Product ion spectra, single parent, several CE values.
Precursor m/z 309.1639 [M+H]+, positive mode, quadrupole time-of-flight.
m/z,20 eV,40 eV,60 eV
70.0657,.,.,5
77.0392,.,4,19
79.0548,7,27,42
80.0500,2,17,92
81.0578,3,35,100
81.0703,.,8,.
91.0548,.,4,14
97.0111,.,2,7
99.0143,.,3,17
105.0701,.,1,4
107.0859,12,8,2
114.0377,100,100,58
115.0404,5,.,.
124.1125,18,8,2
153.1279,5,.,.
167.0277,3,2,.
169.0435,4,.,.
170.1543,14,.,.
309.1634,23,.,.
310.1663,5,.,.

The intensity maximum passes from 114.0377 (C5H8NS+) at low energy to 81.0578 (C5H7N+) at high energy.
Molecular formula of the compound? C16H24N2O2S. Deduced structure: C1CCCC12C(NC(=O)Nc1cscc1C)CC2OCC.
